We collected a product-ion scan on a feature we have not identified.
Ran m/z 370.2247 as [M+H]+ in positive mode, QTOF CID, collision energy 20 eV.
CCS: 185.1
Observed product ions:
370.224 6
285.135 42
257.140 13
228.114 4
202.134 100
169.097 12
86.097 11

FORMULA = C20H27N5O2
SMILES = O=C(CNC(=O)N1CCN(c2cccc3[nH]ccc23)CC1)N1CCCCC1
